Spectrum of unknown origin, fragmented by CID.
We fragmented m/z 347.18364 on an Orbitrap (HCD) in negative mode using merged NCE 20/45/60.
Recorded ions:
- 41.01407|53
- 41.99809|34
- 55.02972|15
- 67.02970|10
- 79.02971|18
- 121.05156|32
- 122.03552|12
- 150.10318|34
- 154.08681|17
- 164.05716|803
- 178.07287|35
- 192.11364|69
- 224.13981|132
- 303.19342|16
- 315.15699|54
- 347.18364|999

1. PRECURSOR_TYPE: [M-H]-
2. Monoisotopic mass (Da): 348.1910
3. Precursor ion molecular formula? C16H23N6O3-
4. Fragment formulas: 315.15699 C15H19N6O2-, 178.07287 C7H8N5O-, 164.05716 C6H6N5O-, 121.05156 C5H5N4-, 41.99809 CNO-
5. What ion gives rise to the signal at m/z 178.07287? C7H8N5O-
6. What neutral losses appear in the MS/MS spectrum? CH4O (methanol) to 315.15699
7. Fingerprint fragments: 41.99809 = cyanate
8. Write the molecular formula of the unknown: C16H24N6O3
9. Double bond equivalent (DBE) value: 8
10. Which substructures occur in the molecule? ester, methoxy, tertiary amine, piperidine, pyrazole, pyrimidine
11. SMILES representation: O=c1[nH]c(NCCCN2CCC(C(=O)OC)CC2)nc2c1cnn2C
